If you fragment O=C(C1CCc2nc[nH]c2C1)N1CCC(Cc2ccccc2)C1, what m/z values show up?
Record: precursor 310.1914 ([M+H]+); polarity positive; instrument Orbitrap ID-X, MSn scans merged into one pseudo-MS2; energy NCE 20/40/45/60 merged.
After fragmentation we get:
91.054 5% [C7H7+]; 94.065 12% [C6H8N+]; 104.049 8% [C7H6N+]; 121.076 54% [C7H9N2+]; 145.101 4% [C11H13+]; 149.071 13% [C8H9N2O+]; 162.128 39% [C11H16N+]; 310.192 100% [C19H24N3O+]
